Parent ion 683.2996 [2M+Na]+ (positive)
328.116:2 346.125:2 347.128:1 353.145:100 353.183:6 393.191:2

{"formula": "C16H21F3N2O2", "rdbe": "6", "instrument": "Bruker timsTOF Pro 2", "collision_energy": "40 eV", "ccs": "249.5"}
